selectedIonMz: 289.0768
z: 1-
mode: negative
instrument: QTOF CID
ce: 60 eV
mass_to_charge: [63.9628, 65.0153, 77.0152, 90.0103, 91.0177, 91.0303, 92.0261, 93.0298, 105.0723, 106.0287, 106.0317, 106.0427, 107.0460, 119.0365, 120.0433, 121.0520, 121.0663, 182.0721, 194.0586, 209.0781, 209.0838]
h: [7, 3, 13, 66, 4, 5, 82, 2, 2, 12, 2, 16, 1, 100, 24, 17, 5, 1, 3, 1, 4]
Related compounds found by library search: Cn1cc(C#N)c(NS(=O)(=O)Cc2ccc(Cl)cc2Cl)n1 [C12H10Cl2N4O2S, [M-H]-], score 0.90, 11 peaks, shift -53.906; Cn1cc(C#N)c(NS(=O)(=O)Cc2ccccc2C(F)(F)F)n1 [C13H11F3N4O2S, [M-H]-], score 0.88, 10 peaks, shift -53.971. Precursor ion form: [M-H]-. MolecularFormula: C13H14N4O2S. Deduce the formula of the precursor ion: C13H13N4O2S-. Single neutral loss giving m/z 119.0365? C8H10O2S. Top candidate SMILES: CCc1cccc(S(=O)(=O)Nc2c(C#N)cnn2C)c1.
